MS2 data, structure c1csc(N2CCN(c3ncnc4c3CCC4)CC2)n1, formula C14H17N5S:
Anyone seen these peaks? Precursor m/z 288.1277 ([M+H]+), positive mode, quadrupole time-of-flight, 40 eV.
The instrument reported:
100.0219:5 107.0604:7[C6H7N2+] 111.0011:5[C4H3N2S+] 127.0331:14[C5H7N2S+] 134.0837:4 135.0917:17 153.0487:65[C7H9N2S+] 160.0869:4[C9H10N3+] 162.1032:100[C9H12N3+] 188.1186:11[C11H14N3+] 288.1281:11[C14H18N5S+]
